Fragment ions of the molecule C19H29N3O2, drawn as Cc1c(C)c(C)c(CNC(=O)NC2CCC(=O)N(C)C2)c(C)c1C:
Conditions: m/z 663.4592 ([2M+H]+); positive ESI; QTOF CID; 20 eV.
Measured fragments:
data <- data.frame(mz = c(155.0822, 161.1328, 184.1089, 332.2335),
  intensity = c(0.03, 0.39, 0.09, 1.00))
